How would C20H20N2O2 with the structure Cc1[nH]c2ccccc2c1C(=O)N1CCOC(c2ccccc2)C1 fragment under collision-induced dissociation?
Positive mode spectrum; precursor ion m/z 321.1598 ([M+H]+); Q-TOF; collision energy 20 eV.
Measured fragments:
m/z (Th)	132.082	158.061	164.108	190.087	234.128	260.108	303.150	321.160
Abund	6	100	20	8	24	2	8	67
assignment	C9H10N+	C10H8NO+	C10H14NO+	C11H12NO2+	-	C18H14NO+	C20H19N2O+	C20H21N2O2+
CCS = 178.5
